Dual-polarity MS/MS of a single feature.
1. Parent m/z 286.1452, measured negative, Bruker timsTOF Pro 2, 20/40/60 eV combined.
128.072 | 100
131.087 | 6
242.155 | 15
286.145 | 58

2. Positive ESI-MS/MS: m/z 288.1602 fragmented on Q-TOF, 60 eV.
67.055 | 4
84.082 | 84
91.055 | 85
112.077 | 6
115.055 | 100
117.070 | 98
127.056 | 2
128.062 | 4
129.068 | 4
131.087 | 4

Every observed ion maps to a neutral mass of 287.1525 from 286.1452 as [M-H]-; 287.1529 from 288.1602 as [M+H]+.
Predicted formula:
C17H21NO3
Write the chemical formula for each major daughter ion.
from the [M-H]- precursor, 242.155 C16H20NO-; 131.087 C10H11-; 128.072 C6H10NO2-
SMILES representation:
O=C(O)C1CCCN(C(=O)CCC=Cc2ccccc2)C1
Exam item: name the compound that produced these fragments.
1-(5-phenylpent-4-enoyl)piperidine-3-carboxylic acid
